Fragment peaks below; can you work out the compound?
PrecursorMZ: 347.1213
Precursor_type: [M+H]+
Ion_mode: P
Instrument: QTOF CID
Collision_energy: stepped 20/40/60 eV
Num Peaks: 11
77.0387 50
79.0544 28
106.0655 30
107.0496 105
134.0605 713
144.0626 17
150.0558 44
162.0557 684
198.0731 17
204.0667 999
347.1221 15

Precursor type [M+H]+; M(neutral) = 347.1213 - 1.0073 = 346.1140 Da.
90 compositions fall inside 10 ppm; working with C18H16F2N2O3 (+3.2 ppm; RDBE 11).
Working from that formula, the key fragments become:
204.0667 C11H10NO3+, loss of C7H7F2N
134.0605 C8H8NO+, loss of C10H9F2NO2
107.0496 C7H7O+, loss of C11H10F2N2O2
77.0387 C6H5+, loss of C12H12F2N2O3; phenyl
Hence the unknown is CN(C(=O)CCN1C(=O)COc2ccccc21)c1cc(F)ccc1F, corresponding to C18H16F2N2O3.
